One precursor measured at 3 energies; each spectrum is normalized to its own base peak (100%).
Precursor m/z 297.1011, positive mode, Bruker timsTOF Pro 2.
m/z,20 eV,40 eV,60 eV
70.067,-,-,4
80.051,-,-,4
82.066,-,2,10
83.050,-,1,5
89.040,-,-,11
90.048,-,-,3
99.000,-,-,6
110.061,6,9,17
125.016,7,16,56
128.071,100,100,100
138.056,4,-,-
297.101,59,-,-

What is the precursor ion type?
[M+H]+
MS2 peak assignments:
128.071 C6H10NO2+, 125.016 C7H6Cl+, 110.061 C6H8NO+, 89.040 C7H5+, 82.066 C5H8N+
What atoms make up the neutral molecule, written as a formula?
C14H17ClN2O3
SMILES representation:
O=C(CN1CCC(C(=O)O)C1)NCc1ccc(Cl)cc1
Library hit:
1-({[(4-chlorophenyl)methyl]carbamoyl}methyl)pyrrolidine-3-carboxylic acid
